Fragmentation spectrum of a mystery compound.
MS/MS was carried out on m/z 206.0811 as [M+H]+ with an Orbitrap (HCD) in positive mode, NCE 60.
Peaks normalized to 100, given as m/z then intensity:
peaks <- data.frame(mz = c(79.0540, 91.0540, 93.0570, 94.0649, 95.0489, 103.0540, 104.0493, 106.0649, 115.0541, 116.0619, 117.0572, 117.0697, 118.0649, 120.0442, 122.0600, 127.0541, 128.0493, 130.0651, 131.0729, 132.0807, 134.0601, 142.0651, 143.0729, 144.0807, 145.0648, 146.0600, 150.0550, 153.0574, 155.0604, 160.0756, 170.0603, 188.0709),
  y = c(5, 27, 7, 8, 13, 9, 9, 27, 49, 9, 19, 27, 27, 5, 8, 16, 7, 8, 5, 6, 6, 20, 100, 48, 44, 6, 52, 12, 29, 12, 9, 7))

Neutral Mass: 205.0739
Precursor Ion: C11H12NO3+
Formula: C11H11NO3
Smiles: O=C1CCCc2cc(C(=O)O)ccc2N1
